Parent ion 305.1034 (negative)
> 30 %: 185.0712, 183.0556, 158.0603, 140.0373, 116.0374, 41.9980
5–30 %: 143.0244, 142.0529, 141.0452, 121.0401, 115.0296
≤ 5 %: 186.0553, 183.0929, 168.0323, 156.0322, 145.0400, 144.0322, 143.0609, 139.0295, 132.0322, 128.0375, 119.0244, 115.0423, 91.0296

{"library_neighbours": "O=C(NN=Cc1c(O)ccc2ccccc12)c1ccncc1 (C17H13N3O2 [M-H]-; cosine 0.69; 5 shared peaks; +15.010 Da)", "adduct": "[M-H]-", "formula": "C17H14N4O2", "precursor_ion": "C17H13N4O2-", "fragments": "185.0712 C11H9N2O-; 183.0556 C11H7N2O-; 158.0603 C10H8NO-; 142.0529 C9H6N2-; 141.0452 C9H5N2-; 140.0373 C9H4N2-; 121.0401 C6H5N2O-; 41.9980 CNO-", "smiles": "C(=O)(NN=Cc1c[nH]c2ccc(C(C)=O)cc12)c1ccncc1", "name": "N'-[(5-acetyl-1H-indol-3-yl)methylene]isonicotinohydrazide", "instrument": "Orbitrap ID-X", "collision_energy": "60% (normalized)"}
